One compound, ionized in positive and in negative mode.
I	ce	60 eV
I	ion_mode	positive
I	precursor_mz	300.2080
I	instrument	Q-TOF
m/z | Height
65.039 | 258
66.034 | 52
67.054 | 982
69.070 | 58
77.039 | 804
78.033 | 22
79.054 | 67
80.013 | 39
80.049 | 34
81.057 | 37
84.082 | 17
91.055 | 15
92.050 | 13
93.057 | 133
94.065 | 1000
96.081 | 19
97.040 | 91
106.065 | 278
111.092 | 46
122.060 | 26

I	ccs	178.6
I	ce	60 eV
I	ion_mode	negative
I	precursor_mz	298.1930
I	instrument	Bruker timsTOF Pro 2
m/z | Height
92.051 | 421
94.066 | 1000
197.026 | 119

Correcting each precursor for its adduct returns 299.2007 from 300.2080 as [M+H]+, 299.2003 from 298.1930 as [M-H]-.
formula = C18H25N3O
fragments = from the [M+H]+ precursor, 106.065 C7H8N+; 94.065 C6H8N+; 77.039 C6H5+; 67.054 C5H7+; 65.039 C5H5+
name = 1-cyano-3-methyl-N-[3-methyl-2-(phenylamino)butyl]cyclobutane-1-carboxamide
smiles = CC1CC(C#N)(C(=O)NCC(Nc2ccccc2)C(C)C)C1
